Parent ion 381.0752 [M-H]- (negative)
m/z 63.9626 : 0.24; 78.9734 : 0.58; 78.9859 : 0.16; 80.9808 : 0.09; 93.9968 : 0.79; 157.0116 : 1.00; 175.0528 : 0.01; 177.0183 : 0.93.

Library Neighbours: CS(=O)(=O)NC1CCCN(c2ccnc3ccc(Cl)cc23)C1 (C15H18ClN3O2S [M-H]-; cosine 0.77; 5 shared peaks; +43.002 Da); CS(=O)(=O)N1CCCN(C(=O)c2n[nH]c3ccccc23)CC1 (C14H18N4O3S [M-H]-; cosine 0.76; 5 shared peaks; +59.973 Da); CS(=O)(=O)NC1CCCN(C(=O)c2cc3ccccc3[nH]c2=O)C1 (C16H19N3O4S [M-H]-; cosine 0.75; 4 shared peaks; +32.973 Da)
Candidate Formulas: C17H19FN2O3S2 (+1.0 ppm), C11H15N10O2PS (-3.4 ppm), C12H14N8O5S (+4.4 ppm), C11H20Cl2N8OS (-8.7 ppm); 186 CHNOPSFCl formulas within 10 ppm
Formula: C17H19FN2O3S2
Precursor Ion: C17H18FN2O3S2-
Fragments: 177.0183 C10H6FS-; 157.0116 C10H5S-; 93.9968 CH4NO2S-; 78.9734 HNO2S-; 63.9626 O2S-
Rdbe: 9
Groups: amide, sulfonamide, benzene ring, piperidine, thiophene, aryl fluoride
Smiles: CS(=O)(=O)NC1CCCN(C(=O)c2ccc(-c3ccccc3F)s2)C1
Name: N-{1-[5-(2-fluorophenyl)thiophene-2-carbonyl]piperidin-3-yl}methanesulfonamide
Instrument: Bruker timsTOF Pro 2
Collision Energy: 60 eV
Ccs: 190.3
